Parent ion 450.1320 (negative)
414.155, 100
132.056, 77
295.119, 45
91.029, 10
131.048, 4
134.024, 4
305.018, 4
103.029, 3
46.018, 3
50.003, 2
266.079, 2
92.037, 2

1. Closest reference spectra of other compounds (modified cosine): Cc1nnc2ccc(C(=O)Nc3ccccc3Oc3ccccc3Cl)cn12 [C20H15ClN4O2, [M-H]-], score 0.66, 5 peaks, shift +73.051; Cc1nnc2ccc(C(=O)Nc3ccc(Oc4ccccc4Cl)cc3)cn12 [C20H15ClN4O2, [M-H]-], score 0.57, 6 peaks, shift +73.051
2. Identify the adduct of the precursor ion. [M+Cl]-
3. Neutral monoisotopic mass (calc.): 415.1644
4. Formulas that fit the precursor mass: C20H25ClF3N3O (-3.0 ppm), C15H30FN3O5S2 (+3.6 ppm), C23H21N5O3 (-4.4 ppm), C26H25NO2S (+4.8 ppm); 66 CHNOPSFCl formulas within 5 ppm
5. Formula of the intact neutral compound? C23H21N5O3
6. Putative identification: 3-{[(4-ETHOXYPHENYL)CARBAMOYL]METHYL}-N-PHENYL-[1,2,4]TRIAZOLO[4,3-A]PYRIDINE-6-CARBOXAMIDE
7. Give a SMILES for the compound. CCOc1ccc(NC(=O)Cc2nnc3ccc(C(=O)Nc4ccccc4)cn23)cc1
8. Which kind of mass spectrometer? Orbitrap ID-X, MSn scans merged into one pseudo-MS2
9. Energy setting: NCE 15/20/40/60 merged
